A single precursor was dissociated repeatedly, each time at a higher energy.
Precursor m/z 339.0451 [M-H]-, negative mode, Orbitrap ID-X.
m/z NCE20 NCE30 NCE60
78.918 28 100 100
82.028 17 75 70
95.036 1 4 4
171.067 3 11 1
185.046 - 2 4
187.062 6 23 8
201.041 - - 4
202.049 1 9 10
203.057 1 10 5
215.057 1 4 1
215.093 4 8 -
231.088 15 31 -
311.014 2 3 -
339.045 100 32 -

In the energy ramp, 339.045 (C13H16BrN4O2-) starts as the base peak and 78.918 (Br-) ends as it.
Question: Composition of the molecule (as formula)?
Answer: C13H17BrN4O2
Question: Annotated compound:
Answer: N-(3-bromo-4,5-diethoxybenzyl)-1H-1,2,4-triazol-3-amine
Question: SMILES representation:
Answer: N(Cc1cc(Br)c(OCC)c(OCC)c1)c1ncn[nH]1
